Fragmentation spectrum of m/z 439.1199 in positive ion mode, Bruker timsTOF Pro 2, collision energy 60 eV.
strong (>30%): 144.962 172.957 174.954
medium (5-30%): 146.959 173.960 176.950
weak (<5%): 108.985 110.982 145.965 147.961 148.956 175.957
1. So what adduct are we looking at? [M+H]+
2. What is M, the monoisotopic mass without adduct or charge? 438.1113
3. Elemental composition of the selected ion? C21H25Cl2N2O4+
4. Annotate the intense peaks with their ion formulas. 172.957 C7H3Cl2O+, 144.962 C6H3Cl2+, 108.985 C6H2Cl+
5. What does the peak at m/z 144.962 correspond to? C6H3Cl2+
6. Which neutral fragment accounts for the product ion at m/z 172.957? C14H22N2O3
7. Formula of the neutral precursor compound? C21H24Cl2N2O4
8. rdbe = 10
9. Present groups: amide, methoxy, tertiary amine, benzene ring, morpholine, aryl chloride
10. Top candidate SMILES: COc1ccc(C(CNC(=O)c2cccc(Cl)c2Cl)N2CCOCC2)cc1OC
